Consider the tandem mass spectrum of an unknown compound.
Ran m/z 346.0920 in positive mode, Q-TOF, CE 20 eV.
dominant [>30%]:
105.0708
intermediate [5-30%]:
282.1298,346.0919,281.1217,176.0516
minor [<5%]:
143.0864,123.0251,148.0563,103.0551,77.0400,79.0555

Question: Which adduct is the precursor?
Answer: [M+H]+
Question: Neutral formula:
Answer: C18H16FNO3S
Question: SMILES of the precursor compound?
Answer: Cc1ccc(CS(=O)(=O)Cc2coc(-c3ccc(F)cc3)n2)cc1
